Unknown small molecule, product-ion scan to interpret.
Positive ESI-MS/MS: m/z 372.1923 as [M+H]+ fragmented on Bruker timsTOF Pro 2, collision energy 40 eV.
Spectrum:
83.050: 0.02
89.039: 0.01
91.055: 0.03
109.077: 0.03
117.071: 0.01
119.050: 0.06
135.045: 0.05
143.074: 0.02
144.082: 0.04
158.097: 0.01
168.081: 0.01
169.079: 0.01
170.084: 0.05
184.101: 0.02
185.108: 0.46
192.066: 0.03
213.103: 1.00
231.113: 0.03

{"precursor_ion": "C20H26N3O4+", "fragments": "213.103 C13H13N2O+; 185.108 C12H13N2+; 170.084 C11H10N2+; 119.050 C8H7O+; 109.077 C6H9N2+", "diagnostic_ions": "91.055 = benzyl/tropylium", "formula": "C20H25N3O4", "smiles": "Cc1cc(C)n(Cc2cccc(C(=O)N(CC(=O)O)C3CCOCC3)c2)n1"}
